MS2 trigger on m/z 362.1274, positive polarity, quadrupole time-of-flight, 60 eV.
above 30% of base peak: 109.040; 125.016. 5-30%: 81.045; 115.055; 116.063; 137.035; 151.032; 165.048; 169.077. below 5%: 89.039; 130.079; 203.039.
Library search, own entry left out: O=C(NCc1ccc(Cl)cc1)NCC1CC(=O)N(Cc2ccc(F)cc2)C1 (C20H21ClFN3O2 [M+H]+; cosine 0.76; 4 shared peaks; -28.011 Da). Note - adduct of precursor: [M+H]+. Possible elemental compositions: C15H23NO7S (+1.7 ppm), C9H22ClFN7O3P (+1.9 ppm), C18H20ClN3O3 (+2.2 ppm), C14H24ClF3NO2P (+4.4 ppm); 89 CHNOPSFCl formulas within 10 ppm. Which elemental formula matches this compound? C18H20ClN3O3. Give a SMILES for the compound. Cn1nc(C(=O)O)cc1C(=O)N1CCCCCC1c1ccc(Cl)cc1.
